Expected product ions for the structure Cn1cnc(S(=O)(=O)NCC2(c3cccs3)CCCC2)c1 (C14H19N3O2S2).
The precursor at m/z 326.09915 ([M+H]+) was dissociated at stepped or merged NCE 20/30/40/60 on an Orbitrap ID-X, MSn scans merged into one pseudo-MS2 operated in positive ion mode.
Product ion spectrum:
strong (>30%): 97.01043 [C5H5S+] 162.03299 [C4H8N3O2S+] 163.01710 174.03310 [C5H8N3O2S+]
medium (5-30%): 42.03380 53.03851 [C4H5+] 165.07307 [C10H13S+] 326.09895 [C14H20N3O2S2+]
